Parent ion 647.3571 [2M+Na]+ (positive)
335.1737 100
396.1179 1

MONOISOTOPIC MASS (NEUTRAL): 312.1838. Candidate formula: C19H24N2O2. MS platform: Bruker timsTOF Pro 2. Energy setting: 20 eV. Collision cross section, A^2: 251.2.
